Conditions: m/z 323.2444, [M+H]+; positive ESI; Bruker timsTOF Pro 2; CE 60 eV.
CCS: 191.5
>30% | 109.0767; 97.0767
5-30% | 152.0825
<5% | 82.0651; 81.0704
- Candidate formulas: C17H30N4O2 (+0.8 ppm), C14H31FN4O3 (-2.8 ppm), C16H34O6 (+4.9 ppm); 12 CHNOPSFCl formulas within 10 ppm
- Empirical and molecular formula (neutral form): C17H30N4O2
- Which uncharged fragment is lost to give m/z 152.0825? C10H21NO
- Predicted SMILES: CCC(CC)C1CC(NC(=O)NCc2cnn(C)c2C)CCO1
- Common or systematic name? 3-[(1,5-dimethyl-1H-pyrazol-4-yl)methyl]-1-[2-(pentan-3-yl)oxan-4-yl]urea
